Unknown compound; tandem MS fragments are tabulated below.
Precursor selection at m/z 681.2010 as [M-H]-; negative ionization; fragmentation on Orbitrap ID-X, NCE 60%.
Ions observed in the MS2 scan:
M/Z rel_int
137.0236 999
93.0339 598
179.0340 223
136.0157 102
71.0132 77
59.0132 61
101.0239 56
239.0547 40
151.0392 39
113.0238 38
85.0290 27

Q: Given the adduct [M-H]-, what is the neutral mass? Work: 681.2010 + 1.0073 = 682.2083 Da.
Candidates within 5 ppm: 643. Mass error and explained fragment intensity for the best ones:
C23H30F4N10O10 0.0 ppm, 100%
C27H34N6O15 +0.1 ppm, 100%
C35H38O12S -0.2 ppm, 100%
C29H37F3O15 -0.3 ppm, 100%
C31H38O17 -3.8 ppm, 100%
Rather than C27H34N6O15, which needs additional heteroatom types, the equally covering C31H38O17 is selected (-3.8 ppm, RDBE 13).
Annotated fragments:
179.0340 C9H7O4-, loss of C22H30O13; caffeate
137.0236 C7H5O3-, loss of C24H32O14
136.0157 C7H4O3-, loss of C24H33O14
93.0339 C6H5O-, loss of C25H32O16
71.0132 C3H3O2-, loss of C28H34O15
Substructure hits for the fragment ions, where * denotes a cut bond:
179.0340 *OC(*)COC(=O)c1ccc(O)cc1
137.0236 *OC(=O)c1ccc(O)cc1
136.0157 *OC(=O)c1ccc(O)cc1
93.0339 *c1ccc(O)cc1
Which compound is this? Tenuifoliside A, C31H38O17, SMILES OC1C(CO)OC(CO)(OC2OC(COC(=O)c3ccc(O)cc3)C(O)C(O)C2O)C1OC(=O)C=Cc1cc(OC)c(OC)c(OC)c1.
What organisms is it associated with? Polygala tenuifolia, Polygala sibirica
